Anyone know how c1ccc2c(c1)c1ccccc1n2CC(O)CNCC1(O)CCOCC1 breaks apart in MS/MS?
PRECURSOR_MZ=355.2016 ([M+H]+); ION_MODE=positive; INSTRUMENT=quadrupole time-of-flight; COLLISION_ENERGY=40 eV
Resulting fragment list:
Dominant, over 30% | 180.082
Intermediate, 5 to 30% | 206.097 128.108 97.065
Minor, up to 5% | 194.098 82.065 168.081 337.190
CCS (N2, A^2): 178.6
